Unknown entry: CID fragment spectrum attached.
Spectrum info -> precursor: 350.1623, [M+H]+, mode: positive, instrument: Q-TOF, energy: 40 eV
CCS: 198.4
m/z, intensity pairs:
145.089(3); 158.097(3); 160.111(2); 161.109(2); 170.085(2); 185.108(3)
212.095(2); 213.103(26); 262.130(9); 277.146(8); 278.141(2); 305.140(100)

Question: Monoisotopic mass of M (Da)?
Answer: 349.1539
Question: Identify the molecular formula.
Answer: C19H19N5O2
Question: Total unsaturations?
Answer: 13
Question: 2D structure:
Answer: Cc1cc(C)cc(-n2nc(C(=O)Nc3ccc(C(N)=O)nc3)cc2C)c1
